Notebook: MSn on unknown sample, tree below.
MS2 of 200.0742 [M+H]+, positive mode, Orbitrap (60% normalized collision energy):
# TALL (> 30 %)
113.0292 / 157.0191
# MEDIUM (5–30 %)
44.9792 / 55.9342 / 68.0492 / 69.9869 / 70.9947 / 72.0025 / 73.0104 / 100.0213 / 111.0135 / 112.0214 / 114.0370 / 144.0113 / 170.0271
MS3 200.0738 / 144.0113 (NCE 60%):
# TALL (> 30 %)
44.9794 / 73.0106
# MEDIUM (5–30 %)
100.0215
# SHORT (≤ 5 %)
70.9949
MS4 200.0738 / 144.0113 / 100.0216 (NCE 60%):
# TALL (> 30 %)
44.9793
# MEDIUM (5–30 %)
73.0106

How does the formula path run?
C9H14NO2S+, minus C4H8 gives C5H6NO2S+, minus CO2 gives C4H6NS+
- Which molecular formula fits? C9H13NO2S
- Structure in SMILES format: Cc1nc(CC(C)C)sc1C(=O)O
- Best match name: 4-methyl-2-(2-methylpropyl)-1,3-thiazole-5-carboxylic acid
